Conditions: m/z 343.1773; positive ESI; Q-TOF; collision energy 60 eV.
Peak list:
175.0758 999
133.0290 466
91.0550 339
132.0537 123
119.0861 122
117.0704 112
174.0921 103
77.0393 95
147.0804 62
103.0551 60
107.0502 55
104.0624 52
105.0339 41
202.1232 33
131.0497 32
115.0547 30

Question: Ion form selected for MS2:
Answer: [M+H]+
Question: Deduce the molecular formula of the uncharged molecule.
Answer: C18H22N4O3
Question: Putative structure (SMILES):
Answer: c1cnn(CC(C)(NC(=O)c2ccc3c(c2)CC(C)(C)O3)C(N)=O)c1
Question: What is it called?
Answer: 2-[(2,2-dimethyl-2,3-dihydro-1-benzofuran-5-yl)formamido]-2-methyl-3-(1H-pyrazol-1-yl)propanamide
